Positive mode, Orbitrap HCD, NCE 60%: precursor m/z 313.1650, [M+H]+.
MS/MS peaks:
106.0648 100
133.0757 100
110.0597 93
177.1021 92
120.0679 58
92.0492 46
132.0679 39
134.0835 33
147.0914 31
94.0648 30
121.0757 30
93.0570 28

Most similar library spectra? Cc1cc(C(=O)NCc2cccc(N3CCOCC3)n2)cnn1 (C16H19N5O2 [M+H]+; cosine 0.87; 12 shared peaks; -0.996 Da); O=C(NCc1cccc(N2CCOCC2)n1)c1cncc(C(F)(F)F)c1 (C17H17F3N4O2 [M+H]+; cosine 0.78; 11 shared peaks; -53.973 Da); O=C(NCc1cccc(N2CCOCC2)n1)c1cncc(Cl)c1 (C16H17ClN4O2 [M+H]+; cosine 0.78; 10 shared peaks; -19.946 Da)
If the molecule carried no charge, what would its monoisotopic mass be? 312.1586
Formula: C17H20N4O2
Which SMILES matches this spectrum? Cc1cccc(C(=O)NCc2cccc(N3CCOCC3)n2)n1
